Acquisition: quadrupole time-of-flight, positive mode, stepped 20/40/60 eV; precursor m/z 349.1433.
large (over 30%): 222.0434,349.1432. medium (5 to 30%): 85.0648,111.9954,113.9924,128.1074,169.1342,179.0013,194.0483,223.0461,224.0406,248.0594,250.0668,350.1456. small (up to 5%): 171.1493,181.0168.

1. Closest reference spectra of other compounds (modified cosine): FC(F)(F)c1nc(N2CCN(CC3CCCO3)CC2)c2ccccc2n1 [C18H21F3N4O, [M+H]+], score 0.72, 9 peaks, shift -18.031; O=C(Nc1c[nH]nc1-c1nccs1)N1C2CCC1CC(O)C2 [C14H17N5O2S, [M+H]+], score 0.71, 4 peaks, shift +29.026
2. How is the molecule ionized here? [M+H]+
3. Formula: C17H21ClN4O2
4. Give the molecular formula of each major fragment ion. 248.0594 C12H11ClN3O+, 222.0434 C10H9ClN3O+, 194.0483 C9H9ClN3+, 179.0013 C8H4ClN2O+, 171.1493 C9H19N2O+, 169.1342 C9H17N2O+, 128.1074 C7H14NO+, 85.0648 C5H9O+
5. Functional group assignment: tertiary amine; pyridine; piperazine; pyrimidine; aryl chloride
6. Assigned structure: O=c1cc(N2CCN(CC3CCCO3)CC2)nc2ccc(Cl)cn12
